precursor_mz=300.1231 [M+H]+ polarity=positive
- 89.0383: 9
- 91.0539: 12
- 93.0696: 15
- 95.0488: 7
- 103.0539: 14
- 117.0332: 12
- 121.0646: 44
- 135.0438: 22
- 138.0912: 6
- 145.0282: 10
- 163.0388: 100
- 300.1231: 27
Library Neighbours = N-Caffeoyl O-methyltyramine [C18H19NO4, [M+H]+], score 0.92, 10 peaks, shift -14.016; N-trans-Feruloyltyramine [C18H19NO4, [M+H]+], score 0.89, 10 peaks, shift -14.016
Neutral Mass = 299.1158
Formula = C17H17NO4
Precursor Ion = C17H18NO4+
Fragments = 163.0388 C9H7O3+; 145.0282 C9H5O2+; 135.0438 C8H7O2+; 121.0646 C8H9O+; 117.0332 C8H5O+; 103.0539 C8H7+; 93.0696 C7H9+; 91.0539 C7H7+
Groups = amide, phenol, benzene ring
Name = n-trans-caffeoyltyramine
Smiles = Oc1cc(C=CC(=O)NCCc2ccc(O)cc2)ccc1O
Instrument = Orbitrap ID-X
Collision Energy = NCE 20/30/60 merged
